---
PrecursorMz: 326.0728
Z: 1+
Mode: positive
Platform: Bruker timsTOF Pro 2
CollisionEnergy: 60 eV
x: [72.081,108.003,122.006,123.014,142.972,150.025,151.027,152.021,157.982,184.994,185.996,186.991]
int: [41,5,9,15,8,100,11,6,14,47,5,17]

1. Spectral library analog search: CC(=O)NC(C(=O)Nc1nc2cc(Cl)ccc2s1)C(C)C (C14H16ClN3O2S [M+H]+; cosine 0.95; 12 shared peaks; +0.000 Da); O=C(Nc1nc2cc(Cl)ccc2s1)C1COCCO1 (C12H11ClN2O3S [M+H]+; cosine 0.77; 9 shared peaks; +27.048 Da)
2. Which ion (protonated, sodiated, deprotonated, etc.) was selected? [M+H]+
3. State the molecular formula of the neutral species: C14H16ClN3O2S
4. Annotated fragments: 184.994 C7H6ClN2S+, 150.025 C7H6N2S+, 72.081 C4H10N+
5. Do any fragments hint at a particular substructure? 72.081 = valine immonium
6. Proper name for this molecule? N-(6-chloro-1,3-benzothiazol-2-yl)-2-acetamido-3-methylbutanamide
7. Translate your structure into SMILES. CC(=O)NC(C(=O)Nc1nc2ccc(Cl)cc2s1)C(C)C
